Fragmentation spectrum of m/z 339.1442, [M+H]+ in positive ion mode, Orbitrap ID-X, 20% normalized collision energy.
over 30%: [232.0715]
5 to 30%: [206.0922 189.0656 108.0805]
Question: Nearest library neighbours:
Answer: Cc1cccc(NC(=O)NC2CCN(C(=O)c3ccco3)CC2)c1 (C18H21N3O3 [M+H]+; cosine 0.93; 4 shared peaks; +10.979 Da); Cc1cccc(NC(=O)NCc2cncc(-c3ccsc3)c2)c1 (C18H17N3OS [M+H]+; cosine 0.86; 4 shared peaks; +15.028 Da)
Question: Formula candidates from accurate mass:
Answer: C15H24F2O4S (+1.7 ppm), C18H18N4O3 (-2.9 ppm), C11H23N4O6P (+4.1 ppm); 29 CHNOPSFCl formulas within 5 ppm
Question: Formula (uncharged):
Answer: C18H18N4O3
Question: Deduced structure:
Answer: Cc1cccc(NC(=O)NCCn2nc(-c3ccco3)ccc2=O)c1
